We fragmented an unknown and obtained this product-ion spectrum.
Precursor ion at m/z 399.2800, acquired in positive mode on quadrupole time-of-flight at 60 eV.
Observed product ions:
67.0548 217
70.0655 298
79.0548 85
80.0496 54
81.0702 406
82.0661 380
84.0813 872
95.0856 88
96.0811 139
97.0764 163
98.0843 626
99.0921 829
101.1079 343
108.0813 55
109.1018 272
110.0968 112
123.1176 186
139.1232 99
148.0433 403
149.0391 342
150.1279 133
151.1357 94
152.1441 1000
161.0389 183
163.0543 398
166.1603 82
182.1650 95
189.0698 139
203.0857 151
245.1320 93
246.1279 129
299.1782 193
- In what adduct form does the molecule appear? [M+H]+
- Which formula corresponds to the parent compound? C20H38N4O2S
- Please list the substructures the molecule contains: tertiary amine; sulfonamide; piperidine; piperazine
- SMILES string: CN1CCN(C2CCN(S(=O)(=O)N3CCC4(CCCCC4)CC3)CC2)CC1
